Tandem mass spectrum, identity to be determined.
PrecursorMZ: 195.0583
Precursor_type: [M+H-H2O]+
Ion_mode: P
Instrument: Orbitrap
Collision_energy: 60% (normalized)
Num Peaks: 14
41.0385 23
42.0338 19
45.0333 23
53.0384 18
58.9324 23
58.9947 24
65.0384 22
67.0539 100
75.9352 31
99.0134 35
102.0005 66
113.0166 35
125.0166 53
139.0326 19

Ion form [M+H-H2O]+; neutral M computed as 195.0583 + 17.0033 = 212.0616.
5 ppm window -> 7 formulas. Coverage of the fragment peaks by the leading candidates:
C8H14ClFO3 +0.2 ppm, 52%
C7H14FO4P +1.0 ppm, 56%
C9H12N2O2S -1.7 ppm, 89%
C6H10F2N2O4 +3.4 ppm, 42%
Only C9H12N2O2S explains m/z 42.0338, assigning it to C2H4N+; C7H14FO4P does not.
Best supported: C9H12N2O2S, mass error -1.7 ppm, RDBE 5.
Here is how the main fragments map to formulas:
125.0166 C5H5N2S+, loss of C4H6O
113.0166 C4H5N2S+, loss of C5H6O
67.0539 C5H7+, loss of C4H4N2OS
65.0384 C5H5+, loss of C4H6N2OS
45.0333 C2H5O+, loss of C7H6N2S
42.0338 C2H4N+, loss of C7H7NOS
41.0385 C3H5+, loss of C6H6N2OS
With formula C9H12N2O2S, the structure that explains the spectrum is O=C(O)C1CCCN(c2nccs2)C1.
